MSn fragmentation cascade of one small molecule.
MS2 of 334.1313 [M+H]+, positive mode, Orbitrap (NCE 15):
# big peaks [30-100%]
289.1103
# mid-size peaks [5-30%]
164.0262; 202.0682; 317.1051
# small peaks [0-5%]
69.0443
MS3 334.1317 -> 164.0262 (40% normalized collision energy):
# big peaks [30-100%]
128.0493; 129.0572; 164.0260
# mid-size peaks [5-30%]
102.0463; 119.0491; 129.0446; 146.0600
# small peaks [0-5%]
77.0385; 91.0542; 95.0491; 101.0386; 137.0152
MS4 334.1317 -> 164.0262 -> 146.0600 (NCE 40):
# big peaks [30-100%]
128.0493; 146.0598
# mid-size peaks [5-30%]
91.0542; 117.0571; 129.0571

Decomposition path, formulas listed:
C17H21ClN3O2+ -(C8H14N2O2)-> C9H7ClN+
Q: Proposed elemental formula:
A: C17H20ClN3O2
Q: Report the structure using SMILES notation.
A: c1c(Cl)ccc2ccn(CC(=O)NC3(C(N)=O)CCCCC3)c12
